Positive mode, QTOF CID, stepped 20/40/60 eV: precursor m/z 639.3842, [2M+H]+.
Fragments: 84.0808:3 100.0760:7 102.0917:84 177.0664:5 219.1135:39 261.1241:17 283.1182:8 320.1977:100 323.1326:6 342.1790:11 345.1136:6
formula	C17H25N3O3
fragments	320.1977 C17H26N3O3+; 219.1135 C12H15N2O2+; 102.0917 C5H12NO+
rdbe	7
groups	amide, urea, benzene ring, morpholine
smiles	CC(C)NC(=O)c1cccc(CNC(=O)N2CCOC(C)C2)c1
